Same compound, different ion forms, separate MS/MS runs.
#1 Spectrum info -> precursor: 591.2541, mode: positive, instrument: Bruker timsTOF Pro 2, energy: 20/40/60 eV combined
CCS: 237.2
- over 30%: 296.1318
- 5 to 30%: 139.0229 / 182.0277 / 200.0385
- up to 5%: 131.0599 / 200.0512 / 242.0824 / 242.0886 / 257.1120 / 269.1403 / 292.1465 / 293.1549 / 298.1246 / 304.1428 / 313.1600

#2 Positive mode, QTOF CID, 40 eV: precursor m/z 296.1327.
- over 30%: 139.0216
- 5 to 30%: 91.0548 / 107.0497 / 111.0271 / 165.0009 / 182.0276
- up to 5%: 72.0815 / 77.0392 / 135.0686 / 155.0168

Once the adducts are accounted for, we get 295.1234 from 591.2541 as [2M+H]+, 295.1254 from 296.1327 as [M+H]+.
formula: C15H21NO3S
fragments: from the [2M+H]+ precursor, 296.1318 C15H22NO3S+; 200.0385 C8H10NO3S+; 182.0277 C8H8NO2S+
smiles: O=C(Cc1ccc(S(=O)(=O)C(C)C)cc1)NC(C)C=C
